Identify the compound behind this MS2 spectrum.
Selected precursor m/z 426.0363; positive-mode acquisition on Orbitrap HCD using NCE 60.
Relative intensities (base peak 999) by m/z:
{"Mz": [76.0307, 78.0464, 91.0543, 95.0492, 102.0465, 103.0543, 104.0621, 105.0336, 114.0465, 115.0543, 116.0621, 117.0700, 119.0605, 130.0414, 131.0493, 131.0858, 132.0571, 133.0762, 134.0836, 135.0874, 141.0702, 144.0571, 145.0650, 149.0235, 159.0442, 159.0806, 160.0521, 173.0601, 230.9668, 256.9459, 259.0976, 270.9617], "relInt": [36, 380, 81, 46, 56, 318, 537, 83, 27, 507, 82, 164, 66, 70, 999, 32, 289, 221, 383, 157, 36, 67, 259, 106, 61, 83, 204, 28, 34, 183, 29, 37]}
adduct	[M+H]+
formula	C18H17FINO2
smiles	C#CCOc1c(I)cc(CNc2ccc(F)cc2)cc1OCC
